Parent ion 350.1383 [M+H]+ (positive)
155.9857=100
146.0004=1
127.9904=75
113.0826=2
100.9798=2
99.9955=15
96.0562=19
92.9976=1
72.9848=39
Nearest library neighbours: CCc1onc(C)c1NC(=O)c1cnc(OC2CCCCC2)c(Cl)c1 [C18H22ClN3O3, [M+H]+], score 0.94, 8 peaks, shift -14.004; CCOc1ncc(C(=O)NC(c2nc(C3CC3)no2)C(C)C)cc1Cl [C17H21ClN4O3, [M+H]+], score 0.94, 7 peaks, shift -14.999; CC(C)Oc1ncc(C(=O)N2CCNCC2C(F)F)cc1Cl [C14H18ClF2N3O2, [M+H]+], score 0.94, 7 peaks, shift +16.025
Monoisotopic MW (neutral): 349.1306
Which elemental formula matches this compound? C16H20ClN5O2
Major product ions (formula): 155.9857 C6H3ClNO2+; 127.9904 C5H3ClNO+; 99.9955 C4H3ClN+; 96.0562 C4H6N3+
Putative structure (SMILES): Cn1cnc(CNC(=O)c2cnc(OC3CCCCC3)c(Cl)c2)n1
Instrument: Bruker timsTOF Pro 2
Energy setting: 60 eV
Collision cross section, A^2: 194.5
